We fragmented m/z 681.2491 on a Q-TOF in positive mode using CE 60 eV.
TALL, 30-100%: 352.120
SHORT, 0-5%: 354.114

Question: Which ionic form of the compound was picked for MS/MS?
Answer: [2M+Na]+
Question: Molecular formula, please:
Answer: C18H20ClN3O
